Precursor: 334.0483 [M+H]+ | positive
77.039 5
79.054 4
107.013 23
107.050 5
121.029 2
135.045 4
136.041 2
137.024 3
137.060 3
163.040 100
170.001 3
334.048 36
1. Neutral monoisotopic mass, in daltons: 333.0404
2. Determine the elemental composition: C16H12ClNO5
3. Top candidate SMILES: O=C(Nc1cc2c(cc1Cl)OCO2)c1cccc2c1OCCO2
4. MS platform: Bruker timsTOF Pro 2
5. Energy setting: 20/40/60 eV combined
6. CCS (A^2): 170.2
